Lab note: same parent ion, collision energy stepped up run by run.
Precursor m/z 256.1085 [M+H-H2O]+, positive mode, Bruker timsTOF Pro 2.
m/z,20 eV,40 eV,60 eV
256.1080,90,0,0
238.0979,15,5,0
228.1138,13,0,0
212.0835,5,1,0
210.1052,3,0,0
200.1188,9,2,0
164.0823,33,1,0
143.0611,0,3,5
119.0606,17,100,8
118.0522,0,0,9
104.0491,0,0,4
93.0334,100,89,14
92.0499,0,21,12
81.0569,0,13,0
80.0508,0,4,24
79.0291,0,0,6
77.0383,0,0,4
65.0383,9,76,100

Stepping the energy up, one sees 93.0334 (C6H5O+) lose its lead to 65.0383 (C5H5+).
FORMULA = C14H15N3O3
SMILES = O=C(NC1CC2(C(=O)O)CC12)c1ccnc(C2CC2)n1
